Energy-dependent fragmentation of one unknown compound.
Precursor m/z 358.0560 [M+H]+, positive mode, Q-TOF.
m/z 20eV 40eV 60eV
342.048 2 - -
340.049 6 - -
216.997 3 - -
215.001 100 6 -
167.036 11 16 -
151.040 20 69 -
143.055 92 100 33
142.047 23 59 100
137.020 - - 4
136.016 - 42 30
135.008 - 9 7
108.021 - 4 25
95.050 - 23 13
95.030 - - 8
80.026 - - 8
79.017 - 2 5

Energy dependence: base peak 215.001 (C8H7O5S+) at low CE -> 142.047 (C7H6F2N+) at high CE.
{"formula": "C15H13F2NO5S", "smiles": "COc1ccc(S(=O)(=O)N(C)c2c(F)cccc2F)cc1C(=O)O"}
